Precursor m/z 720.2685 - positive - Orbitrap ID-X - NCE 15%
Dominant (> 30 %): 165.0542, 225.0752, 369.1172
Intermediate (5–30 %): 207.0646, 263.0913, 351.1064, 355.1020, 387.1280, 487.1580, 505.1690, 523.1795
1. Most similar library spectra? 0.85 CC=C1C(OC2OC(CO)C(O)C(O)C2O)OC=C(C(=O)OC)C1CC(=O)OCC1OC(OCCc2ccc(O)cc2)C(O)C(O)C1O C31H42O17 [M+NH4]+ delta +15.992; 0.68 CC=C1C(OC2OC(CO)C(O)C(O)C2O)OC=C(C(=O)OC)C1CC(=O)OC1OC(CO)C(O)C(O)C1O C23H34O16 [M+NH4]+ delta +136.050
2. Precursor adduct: [M+NH4]+
3. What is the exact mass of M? 702.2371
4. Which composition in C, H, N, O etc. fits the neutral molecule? C31H42O18
5. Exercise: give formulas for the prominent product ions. 369.1172 C17H21O9+, 225.0752 C11H13O5+, 165.0542 C9H9O3+
6. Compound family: Lipids and lipid-like molecules > Saccharolipids
7. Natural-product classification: Terpenoids > Monoterpenoids > Secoiridoid monoterpenoids
8. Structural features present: ester; phenol; alcohol; methoxy; glycoside; benzene ring
9. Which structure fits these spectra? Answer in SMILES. OCC1OC(OC2OC=C(C(=O)OC)C(CC(=O)OCC3OC(OCCc4ccc(O)c(O)c4)C(O)C(O)C3O)C2=CC)C(O)C(O)C1O
10. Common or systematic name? Neonuezhenide
